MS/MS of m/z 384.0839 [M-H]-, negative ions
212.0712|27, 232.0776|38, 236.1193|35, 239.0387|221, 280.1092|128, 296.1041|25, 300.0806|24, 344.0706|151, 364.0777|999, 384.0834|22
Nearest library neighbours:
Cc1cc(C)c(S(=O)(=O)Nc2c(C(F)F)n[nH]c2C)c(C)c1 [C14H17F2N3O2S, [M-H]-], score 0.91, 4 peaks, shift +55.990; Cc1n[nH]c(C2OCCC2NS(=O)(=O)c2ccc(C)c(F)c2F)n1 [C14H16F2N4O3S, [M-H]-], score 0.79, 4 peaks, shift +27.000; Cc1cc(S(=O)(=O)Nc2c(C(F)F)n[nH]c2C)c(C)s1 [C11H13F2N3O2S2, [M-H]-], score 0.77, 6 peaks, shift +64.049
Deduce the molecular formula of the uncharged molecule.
C16H17F2N3O4S
What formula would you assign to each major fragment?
364.0777 C16H15FN3O4S-; 344.0706 C16H14N3O4S-; 239.0387 C11H11O4S-
Losses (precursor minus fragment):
FH (hydrogen fluoride) to 364.0777
Assigned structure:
Cc1[nH]nc(C(F)F)c1NS(=O)(=O)c1cc(C(=O)O)cc2c1CCCC2
Instrument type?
Bruker timsTOF Pro 2
CE:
20 eV
Collision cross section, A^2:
181.2
